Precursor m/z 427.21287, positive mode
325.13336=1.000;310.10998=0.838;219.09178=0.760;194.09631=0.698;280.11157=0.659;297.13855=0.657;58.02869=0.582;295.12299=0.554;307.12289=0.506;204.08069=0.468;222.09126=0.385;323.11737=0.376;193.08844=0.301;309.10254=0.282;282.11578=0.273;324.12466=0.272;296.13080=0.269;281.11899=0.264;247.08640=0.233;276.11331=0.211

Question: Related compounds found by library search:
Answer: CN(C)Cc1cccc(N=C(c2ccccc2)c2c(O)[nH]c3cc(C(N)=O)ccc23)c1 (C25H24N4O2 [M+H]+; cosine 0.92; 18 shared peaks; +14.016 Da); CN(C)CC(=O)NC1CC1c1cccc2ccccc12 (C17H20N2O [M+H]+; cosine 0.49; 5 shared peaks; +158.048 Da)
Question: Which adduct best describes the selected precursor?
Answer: [M+H]+
Question: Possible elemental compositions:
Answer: C26H26N4O2 (0.0 ppm), C19H36Cl2N2O4 (+0.9 ppm), C17H35ClN4O4S (-2.7 ppm), C13H31ClN10O2S (+3.6 ppm), C20H36F2O3S2 (-4.2 ppm); 62 CHNOPSFCl formulas within 5 ppm
Question: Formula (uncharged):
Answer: C26H26N4O2
Question: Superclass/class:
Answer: Indoles and derivatives / Indolecarboxylic acids and derivatives
Question: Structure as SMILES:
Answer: CNC(=O)c1ccc2c(C(=Nc3cccc(CN(C)C)c3)c3ccccc3)c(O)[nH]c2c1
Question: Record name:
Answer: MEK inhibitor
Question: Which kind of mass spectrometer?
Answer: Orbitrap ID-X
Question: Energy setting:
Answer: NCE 60%
